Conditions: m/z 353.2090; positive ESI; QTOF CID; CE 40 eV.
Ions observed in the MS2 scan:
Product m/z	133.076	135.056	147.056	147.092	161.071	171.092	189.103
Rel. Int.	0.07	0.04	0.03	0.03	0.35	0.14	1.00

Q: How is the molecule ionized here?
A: [M+H]+
Q: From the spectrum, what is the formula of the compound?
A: C19H24N6O
Q: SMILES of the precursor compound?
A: O=C(c1cccnc1N1CCCCC1)N1CCN(c2cccnn2)CC1
